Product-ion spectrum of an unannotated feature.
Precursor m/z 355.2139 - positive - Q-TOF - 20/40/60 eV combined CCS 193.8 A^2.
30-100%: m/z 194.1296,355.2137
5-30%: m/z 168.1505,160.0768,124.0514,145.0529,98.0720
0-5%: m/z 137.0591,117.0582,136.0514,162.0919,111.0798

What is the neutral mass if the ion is [M+H]+? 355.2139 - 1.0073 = 354.2066 Da.
Accurate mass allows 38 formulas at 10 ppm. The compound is C20H26N4O2 (+3.0 ppm, 10 rings plus double bonds).
Working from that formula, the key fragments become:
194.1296 C10H16N3O+, loss of C10H11NO
168.1505 C9H18N3+, loss of C11H9NO2
160.0768 C10H10NO+, loss of C10H17N3O
136.0514 C6H6N3O+, loss of C14H21NO
124.0514 C5H6N3O+, loss of C15H21NO
117.0582 C8H7N+, loss of C12H20N3O2
98.0720 C4H8N3+, loss of C16H19NO2
Record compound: 2-(5-methoxy-1H-indol-3-yl)-N-[1-methyl-3-(3-methylbutyl)-1H-pyrazol-5-yl]acetamide [C20H26N4O2] COc1ccc2[nH]cc(CC(=O)Nc3cc(CCC(C)C)nn3C)c2c1
